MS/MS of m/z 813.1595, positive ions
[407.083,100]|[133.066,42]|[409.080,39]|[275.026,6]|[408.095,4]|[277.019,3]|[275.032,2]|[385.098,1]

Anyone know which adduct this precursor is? [2M+H]+
Give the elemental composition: C19H19ClN2O4S
State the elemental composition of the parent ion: C38H39Cl2N4O8S2+
Annotation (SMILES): O=C(NC1CCOc2ccccc21)c1ccc(Cl)c(S(=O)(=O)NC2CC2)c1
Instrument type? Bruker timsTOF Pro 2
Energy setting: 20 eV
CCS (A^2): 280.3
